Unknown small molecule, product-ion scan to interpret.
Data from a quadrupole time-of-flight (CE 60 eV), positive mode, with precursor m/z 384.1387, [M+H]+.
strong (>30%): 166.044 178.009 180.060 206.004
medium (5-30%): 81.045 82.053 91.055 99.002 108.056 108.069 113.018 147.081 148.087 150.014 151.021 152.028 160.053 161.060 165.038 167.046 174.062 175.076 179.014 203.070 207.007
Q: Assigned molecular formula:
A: C20H21N3O3S
Q: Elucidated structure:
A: CCc1cc2c(CSc3nnc(C4CC4)n3C3CC3)cc(=O)oc2cc1O
